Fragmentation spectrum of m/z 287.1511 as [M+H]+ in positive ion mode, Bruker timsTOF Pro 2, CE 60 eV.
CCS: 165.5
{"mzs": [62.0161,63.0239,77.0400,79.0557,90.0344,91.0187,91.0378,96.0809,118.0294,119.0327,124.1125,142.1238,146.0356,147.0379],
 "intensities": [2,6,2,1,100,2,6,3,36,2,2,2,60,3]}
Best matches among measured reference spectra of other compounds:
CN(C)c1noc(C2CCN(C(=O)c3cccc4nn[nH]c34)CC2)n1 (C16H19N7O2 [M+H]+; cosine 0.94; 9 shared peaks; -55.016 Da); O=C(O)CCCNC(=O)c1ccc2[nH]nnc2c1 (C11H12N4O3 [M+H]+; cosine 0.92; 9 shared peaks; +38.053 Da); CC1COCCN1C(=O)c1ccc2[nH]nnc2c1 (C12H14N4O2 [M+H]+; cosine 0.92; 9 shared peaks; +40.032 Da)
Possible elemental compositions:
C12H19FN4O3 (-1.0 ppm), C15H18N4O2 (+3.0 ppm), C15H26OS2 (+4.6 ppm); 23 CHNOPSFCl formulas within 10 ppm
Elemental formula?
C15H18N4O2
Can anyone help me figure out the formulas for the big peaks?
146.0356 C7H4N3O+; 90.0344 C6H4N+; 63.0239 C5H3+
Annotation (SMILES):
O=C(c1cccc2nn[nH]c12)N1CCC2OCCCC2C1
